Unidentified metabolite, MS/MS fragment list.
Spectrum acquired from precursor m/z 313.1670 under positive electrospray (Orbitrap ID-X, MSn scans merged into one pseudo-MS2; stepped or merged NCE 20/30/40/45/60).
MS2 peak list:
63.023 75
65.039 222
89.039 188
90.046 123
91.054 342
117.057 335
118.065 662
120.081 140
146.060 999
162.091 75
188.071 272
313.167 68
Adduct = [M+H]+
Formula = C17H20N4O2
Smiles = c1(NC(=O)c2ccc3c(c2)CCN3C(C)=O)cn(C)nc1CC
